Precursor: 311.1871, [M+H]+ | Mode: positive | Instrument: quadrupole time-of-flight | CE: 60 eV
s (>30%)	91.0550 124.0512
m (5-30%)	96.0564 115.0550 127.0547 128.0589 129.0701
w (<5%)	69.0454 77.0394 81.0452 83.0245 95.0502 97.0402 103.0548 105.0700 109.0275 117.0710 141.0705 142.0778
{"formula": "C18H22N4O", "smiles": "Cn1nccc1NC(=O)N1CC(c2ccccc2)C2(CCC2)C1"}
